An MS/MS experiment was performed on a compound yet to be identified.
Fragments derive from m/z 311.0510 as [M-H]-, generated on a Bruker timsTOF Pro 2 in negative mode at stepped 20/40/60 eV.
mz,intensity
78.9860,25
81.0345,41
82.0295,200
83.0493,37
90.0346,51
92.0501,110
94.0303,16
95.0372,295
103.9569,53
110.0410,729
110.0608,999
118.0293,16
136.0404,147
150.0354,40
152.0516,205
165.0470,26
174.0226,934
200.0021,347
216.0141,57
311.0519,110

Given [M-H]-, one obtains M = 311.0510 + 1.0073 = 312.0583 Da.
78 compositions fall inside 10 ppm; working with C13H13FN2O4S (+0.9 ppm; RDBE 8).
Interpreting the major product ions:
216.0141 C8H7FNO3S-, loss of C5H5NO
200.0021 C7H6NO4S-, loss of C6H6FN
174.0226 C6H8NO3S-, loss of C7H4FNO
152.0516 C8H7FNO-, loss of C5H5NO3S
110.0410 C6H5FN-, loss of C7H7NO4S
103.9569 C2O3S-, loss of C11H12FN2O
95.0372 C5H5NO-, loss of C8H7FNO3S
92.0501 C6H6N-, loss of C7H6FNO4S
82.0295 C4H4NO-, loss of C9H8FNO3S
Proposed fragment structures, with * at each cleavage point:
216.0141 *S(=O)(=O)CC(=O)Nc1ccccc1F
200.0021 *C(=O)CS(=O)(=O)Cc1cc(C)on1
174.0226 *CS(=O)(=O)Cc1cc(C)on1
152.0516 *CC(=O)Nc1ccccc1F
Our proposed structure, Cc1cc(CS(=O)(=O)CC(=O)Nc2ccccc2F)no1, matches the formula C13H13FN2O4S.
